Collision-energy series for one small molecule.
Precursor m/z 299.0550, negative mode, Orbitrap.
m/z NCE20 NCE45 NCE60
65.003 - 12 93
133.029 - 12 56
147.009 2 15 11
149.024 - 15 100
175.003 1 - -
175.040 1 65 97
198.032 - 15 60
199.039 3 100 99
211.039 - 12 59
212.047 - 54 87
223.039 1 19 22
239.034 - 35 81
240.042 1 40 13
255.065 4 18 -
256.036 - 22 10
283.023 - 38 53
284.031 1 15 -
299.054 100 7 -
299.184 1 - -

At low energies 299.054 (C16H11O6-) dominates the spectrum; 149.024 (C8H5O3-) does so at high energies.
adduct	[M-H]-
fragments	284.031 C15H8O6-; 283.023 C15H7O6-; 256.036 C14H8O5-; 255.065 C15H11O4-; 240.042 C14H8O4-; 239.034 C14H7O4-; 223.039 C14H7O3-; 175.040 C10H7O3-
formula	C16H12O6
smiles	COc1cc(O)cc2occ(-c3ccc(O)cc3O)c(=O)c12
name	Barpisoflavone A
main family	Fabaceae
